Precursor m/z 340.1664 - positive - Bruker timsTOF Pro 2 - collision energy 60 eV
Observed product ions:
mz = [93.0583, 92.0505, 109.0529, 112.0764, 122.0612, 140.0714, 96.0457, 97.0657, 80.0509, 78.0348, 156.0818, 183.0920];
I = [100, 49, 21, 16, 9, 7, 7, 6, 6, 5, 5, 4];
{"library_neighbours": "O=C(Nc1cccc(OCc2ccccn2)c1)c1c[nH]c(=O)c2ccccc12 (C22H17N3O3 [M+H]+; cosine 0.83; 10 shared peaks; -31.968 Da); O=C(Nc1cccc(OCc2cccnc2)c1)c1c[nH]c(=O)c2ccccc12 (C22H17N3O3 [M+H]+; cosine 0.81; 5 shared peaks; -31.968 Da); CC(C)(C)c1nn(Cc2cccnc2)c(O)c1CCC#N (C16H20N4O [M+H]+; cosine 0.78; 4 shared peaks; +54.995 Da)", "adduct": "[M+H]+", "neutral_mass": "339.1583", "formula": "C19H21N3O3", "rdbe": "11", "smiles": "O=C(CCC1CCC(=O)N1)Nc1cccc(OCc2ccccn2)c1", "name": "3-(5-oxopyrrolidin-2-yl)-N-{3-[(pyridin-2-yl)methoxy]phenyl}propanamide"}
